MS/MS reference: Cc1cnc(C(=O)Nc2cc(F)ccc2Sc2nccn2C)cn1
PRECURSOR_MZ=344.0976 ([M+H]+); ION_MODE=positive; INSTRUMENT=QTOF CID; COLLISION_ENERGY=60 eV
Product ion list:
                  m/e    Relative intensity            assignment
               66.034                    30                C4H4N+
               69.045                     7               C3H5N2+
               71.990                    65
               93.045                   100               C5H5N2+
              113.017                    44              C4H5N2S+
              167.992                    11             C7H3FNOS+
              192.016                     5
              250.045                     6           C11H9FN3OS+
              252.081                     5
              253.088                     7
              278.085                    14
              294.115                    19
